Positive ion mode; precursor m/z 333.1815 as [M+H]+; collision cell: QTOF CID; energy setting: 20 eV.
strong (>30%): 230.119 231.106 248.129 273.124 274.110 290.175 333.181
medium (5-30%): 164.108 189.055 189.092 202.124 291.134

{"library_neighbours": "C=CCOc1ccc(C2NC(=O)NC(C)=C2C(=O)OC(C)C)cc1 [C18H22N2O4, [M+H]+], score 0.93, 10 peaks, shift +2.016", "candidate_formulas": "C15H25FN2O5 (-1.6 ppm), C18H24N2O4 (+1.9 ppm), C21H23F3 (-2.9 ppm), C16H23F3N2O2 (+9.2 ppm); 35 CHNOPSFCl formulas within 10 ppm", "formula": "C18H24N2O4", "fragments": "290.175 C17H24NO3+, 248.129 C14H18NO3+, 230.119 C14H16NO2+", "neutral_losses": "CHNO (isocyanic acid) to 290.175", "groups": "ester, urea, benzene ring", "smiles": "CCCOc1ccc(C2NC(=O)NC(C)=C2C(=O)OC(C)C)cc1"}
